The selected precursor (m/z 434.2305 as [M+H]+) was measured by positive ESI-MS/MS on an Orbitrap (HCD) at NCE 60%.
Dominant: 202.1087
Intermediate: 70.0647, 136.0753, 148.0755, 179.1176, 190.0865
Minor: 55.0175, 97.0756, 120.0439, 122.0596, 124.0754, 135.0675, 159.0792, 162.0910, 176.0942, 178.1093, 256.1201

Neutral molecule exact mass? 433.2226
Provide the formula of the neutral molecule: C23H27N7O2
Peak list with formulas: 202.1087 C10H12N5+; 190.0865 C11H12NO2+; 179.1176 C10H15N2O+; 148.0755 C9H10NO+; 136.0753 C8H10NO+; 124.0754 C7H10NO+; 97.0756 C5H9N2+; 70.0647 C4H8N+
Substructures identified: amide; phenol; aniline nitrogen; benzene ring; piperazine; pyrazole; pyrimidine
Structure, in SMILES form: Cc1cc(C)n(-c2cc(N3CC(C(=O)N4CCN(c5ccc(O)cc5)CC4)C3)ncn2)n1
